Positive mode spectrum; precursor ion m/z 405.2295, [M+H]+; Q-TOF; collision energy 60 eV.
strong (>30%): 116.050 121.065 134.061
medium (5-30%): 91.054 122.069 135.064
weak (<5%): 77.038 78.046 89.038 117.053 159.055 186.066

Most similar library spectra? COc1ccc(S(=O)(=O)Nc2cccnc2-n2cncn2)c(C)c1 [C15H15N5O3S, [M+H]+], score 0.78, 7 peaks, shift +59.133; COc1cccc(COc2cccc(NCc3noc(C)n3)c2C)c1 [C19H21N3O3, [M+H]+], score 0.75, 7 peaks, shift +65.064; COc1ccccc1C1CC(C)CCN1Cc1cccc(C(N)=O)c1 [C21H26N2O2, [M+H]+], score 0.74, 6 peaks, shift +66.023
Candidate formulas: C17H33F4N2O2P (+1.6 ppm), C24H28N4O2 (+2.5 ppm), C19H34FN2O4P (-4.5 ppm), C21H34F2O3S (+6.3 ppm); 79 CHNOPSFCl formulas within 10 ppm
Based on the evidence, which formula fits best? C24H28N4O2
Main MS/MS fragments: 134.061 C8H8NO+; 121.065 C8H9O+; 116.050 C8H6N+
How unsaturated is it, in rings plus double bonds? 13
Q: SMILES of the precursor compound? COc1ccc(C2(CNC(=O)c3ccccc3Cn3cncn3)CCCCC2)cc1
